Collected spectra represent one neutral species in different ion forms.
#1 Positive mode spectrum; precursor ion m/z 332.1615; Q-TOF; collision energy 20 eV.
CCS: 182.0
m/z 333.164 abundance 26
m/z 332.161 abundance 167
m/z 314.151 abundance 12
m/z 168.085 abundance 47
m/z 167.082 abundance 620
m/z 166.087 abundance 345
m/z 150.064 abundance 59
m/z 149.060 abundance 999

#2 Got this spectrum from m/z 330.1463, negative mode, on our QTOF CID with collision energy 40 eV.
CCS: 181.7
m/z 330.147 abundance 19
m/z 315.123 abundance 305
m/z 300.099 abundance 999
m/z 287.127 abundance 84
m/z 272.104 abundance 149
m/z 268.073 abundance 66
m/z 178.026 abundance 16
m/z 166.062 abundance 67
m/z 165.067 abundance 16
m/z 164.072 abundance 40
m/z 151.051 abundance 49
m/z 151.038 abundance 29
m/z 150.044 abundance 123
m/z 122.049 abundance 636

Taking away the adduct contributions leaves 331.1542 from 332.1615 as [M+H]+, 331.1536 from 330.1463 as [M-H]-.
Composition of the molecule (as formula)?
C17H21N3O4
Which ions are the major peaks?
from the [M+H]+ precursor, 167.082 C8H11N2O2+; 166.087 C9H12NO2+; 149.060 C9H9O2+
What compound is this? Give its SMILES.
n1cc(OC)c(=O)[nH]c1C(C)(C)NC(=O)c1ccc(C)cc1OC
